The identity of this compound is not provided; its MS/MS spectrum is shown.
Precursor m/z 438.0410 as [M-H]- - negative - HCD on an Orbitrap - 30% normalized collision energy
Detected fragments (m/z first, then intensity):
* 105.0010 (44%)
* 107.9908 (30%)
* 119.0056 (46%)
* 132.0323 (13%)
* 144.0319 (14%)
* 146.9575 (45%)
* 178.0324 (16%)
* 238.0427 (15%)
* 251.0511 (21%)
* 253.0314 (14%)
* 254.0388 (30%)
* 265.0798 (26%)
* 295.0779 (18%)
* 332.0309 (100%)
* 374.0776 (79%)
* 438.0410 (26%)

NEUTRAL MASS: 439.0472
PRECURSOR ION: C18H14F2N3O4S2-
FRAGMENTS: 374.0776 C18H14F2N3O2S-, 332.0309 C15H8F2N3O2S-, 254.0388 C13H8N3OS-, 146.9575 C4H3O2S2-, 119.0056 C3HF2N2O-, 105.0010 C3H5O2S-
NEUTRAL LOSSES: O2S (sulfur dioxide) to 374.0776
FORMULA: C18H15F2N3O4S2
RDBE: 12
GROUPS: amide, benzene ring, thiophene
SMILES: CC1CC(NC(=O)c2ccc(-c3noc(C(F)F)n3)cc2)c2ccsc2S1(=O)=O
